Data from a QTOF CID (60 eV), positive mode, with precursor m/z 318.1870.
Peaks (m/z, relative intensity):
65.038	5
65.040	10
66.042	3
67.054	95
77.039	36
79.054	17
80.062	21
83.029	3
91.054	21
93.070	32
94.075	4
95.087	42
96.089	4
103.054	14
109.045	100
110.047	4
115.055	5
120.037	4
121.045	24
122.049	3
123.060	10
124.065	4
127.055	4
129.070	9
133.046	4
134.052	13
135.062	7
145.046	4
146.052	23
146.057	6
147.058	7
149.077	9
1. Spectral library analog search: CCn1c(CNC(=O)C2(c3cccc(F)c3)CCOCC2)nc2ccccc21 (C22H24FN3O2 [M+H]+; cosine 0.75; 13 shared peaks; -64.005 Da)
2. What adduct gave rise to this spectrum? [M+H]+
3. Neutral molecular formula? C19H24FNO2
4. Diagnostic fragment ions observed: 109.045 = fluorobenzyl; 77.039 = phenyl
5. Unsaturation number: 8
6. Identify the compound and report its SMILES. O=C(NC(C1CC1)C1CC1)C1(c2cccc(F)c2)CCOCC1
